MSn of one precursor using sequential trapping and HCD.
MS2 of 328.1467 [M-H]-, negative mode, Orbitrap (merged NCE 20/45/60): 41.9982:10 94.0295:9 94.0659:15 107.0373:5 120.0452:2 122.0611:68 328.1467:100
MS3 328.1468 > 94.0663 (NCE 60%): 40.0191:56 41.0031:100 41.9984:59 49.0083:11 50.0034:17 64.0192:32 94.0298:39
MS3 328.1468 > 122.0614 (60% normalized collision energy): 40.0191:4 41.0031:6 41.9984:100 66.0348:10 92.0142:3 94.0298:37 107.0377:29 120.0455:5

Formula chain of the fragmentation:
C18H19FN3O2- -(C12H11FN2O2)-> C6H8N-
C18H19FN3O2- -(C11H11FN2O)-> C7H8NO-
Question: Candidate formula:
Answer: C18H20FN3O2
Question: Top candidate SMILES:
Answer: CCc1cc(C(=O)NC2CCN(c3ccccc3F)C2)cc(=O)[nH]1
